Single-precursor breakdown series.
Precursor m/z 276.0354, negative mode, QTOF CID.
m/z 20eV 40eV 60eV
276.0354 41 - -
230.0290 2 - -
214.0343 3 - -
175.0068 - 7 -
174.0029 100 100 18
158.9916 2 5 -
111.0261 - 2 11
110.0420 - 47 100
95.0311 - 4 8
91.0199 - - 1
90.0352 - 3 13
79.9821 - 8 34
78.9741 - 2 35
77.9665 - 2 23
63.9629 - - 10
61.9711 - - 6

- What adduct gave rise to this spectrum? [M-H]-
- Key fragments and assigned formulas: 174.0029 C6H5FNO2S-; 79.9821 H2NO2S-; 78.9741 HNO2S-; 77.9665 NO2S-
- Formula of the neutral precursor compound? C10H12FNO5S
- SMILES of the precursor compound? CC(O)(CNS(=O)(=O)c1ccc(F)cc1)C(=O)O
